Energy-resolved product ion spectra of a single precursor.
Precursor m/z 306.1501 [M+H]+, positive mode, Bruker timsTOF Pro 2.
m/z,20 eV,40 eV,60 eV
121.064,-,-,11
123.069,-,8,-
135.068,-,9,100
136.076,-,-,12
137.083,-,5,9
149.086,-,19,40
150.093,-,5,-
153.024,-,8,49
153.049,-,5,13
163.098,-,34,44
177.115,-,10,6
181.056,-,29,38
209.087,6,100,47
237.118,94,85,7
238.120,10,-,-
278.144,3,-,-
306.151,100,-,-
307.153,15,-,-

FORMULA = C13H19N7S
SMILES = c1c(NCCCn2ccnn2)ncnc1N1CCSCC1
